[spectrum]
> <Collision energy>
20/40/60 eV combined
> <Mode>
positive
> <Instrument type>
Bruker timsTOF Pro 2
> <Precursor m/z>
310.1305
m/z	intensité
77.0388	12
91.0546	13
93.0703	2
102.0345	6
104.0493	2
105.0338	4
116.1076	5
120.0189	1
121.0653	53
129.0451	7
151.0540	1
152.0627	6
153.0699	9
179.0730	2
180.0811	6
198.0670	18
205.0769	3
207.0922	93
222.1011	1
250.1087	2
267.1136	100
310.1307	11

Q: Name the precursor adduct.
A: [M+H]+
Q: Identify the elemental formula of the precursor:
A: C16H16N5O2+
Q: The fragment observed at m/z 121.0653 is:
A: C8H9O+
Q: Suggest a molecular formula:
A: C16H15N5O2
Q: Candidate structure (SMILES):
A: n1nn[nH]c1-c1ccc(NC(=O)C(OC)c2ccccc2)cc1
